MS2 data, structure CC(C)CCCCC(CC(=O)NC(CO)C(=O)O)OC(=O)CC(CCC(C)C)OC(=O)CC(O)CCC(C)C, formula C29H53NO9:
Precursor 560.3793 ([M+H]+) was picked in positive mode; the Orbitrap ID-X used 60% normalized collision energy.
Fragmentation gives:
{"masses": [55.0177,55.0541,57.0698,60.0442,67.0540,69.0696,79.0540,81.0695,83.0853,84.0442,88.0391,93.0696,95.0853,97.0646,97.1010,106.0496,107.0853,125.0959,135.1167,240.1595],
 "heights": [87,390,45,999,49,546,90,68,190,77,330,133,89,132,242,977,167,56,153,57]}
